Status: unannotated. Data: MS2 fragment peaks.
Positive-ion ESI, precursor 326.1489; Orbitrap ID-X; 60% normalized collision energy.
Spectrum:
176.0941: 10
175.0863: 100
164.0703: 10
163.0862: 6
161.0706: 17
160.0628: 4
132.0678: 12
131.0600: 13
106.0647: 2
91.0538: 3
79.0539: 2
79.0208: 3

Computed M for [M+H]+: 326.1489 - 1.0073 = 325.1416
For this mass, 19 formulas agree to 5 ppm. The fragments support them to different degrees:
C12H20N7O2P 0.0 ppm, 99%
C13H20ClN7O -0.5 ppm, 93%
C11H16FN9O2 +1.6 ppm, 99%
C18H19N3O3 -3.1 ppm, 99%
Fragment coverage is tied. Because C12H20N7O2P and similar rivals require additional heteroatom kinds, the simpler C18H19N3O3 is chosen (-3.1 ppm; RDBE 11).
Product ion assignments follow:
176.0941 C10H12N2O+, loss of C8H8NO2
175.0863 C10H11N2O+, loss of C8H9NO2
164.0703 C9H10NO2+, loss of C9H10N2O
163.0862 C9H11N2O+, loss of C9H9NO2
161.0706 C9H9N2O+, loss of C9H11NO2
160.0628 C9H8N2O+, loss of C9H12NO2
132.0678 C8H8N2+, loss of C10H12NO3
131.0600 C8H7N2+, loss of C10H13NO3
Compound: 3-{[(1,3-dimethyl-2-oxo-2,3-dihydro-1H-benzimidazol-5-yl)methyl]amino}-4-methylbenzoic acid. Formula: C18H19N3O3. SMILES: Cc1ccc(C(=O)O)cc1NCc1ccc2c(c1)n(C)c(=O)n2C.
